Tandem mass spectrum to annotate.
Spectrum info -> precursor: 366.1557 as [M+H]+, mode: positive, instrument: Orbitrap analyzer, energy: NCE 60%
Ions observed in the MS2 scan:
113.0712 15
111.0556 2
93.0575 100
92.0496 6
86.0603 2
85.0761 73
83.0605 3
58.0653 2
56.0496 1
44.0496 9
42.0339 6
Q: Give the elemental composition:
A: C19H19N5O3
Q: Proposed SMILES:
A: CN1CC(c2nc(-c3cccc(OCc4cccnc4)c3)no2)NCC1=O
